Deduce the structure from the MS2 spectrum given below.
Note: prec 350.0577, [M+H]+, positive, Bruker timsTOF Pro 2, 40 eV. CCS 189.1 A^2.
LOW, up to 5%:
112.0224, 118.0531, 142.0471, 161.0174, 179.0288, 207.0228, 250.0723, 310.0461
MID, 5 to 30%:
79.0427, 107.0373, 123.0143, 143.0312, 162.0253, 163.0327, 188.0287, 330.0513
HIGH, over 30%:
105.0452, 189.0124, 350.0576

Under [M+H]+, neutral M equals 350.0577 - 1.0073 = 349.0504 Da.
110 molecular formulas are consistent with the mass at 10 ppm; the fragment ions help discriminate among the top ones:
C11H8FN9O2S -0.4 ppm, 100%
C11H13F5NO4P +0.5 ppm, 100%
C13H11F4N3O2S -1.1 ppm, 100%
C10H9F6N3O4 +2.0 ppm, 100%
C16H10F3N3OS +2.2 ppm, 100%
Fragments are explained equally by C16H10F3N3OS and C10H9F6N3O4; identified formula C16H10F3N3OS (+2.2 ppm, RDBE 12).
Fragment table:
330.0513 C16H10F2N3OS+, loss of hydrogen fluoride (FH)
189.0124 C9H5N2OS+, loss of C7H6F3N
163.0327 C8H7N2S+, loss of C8H4F3NO
ID: O=C(Nc1ccc(C(F)(F)F)cc1)c1csc(-c2ccncc2)n1  FORMULA: C16H10F3N3OS
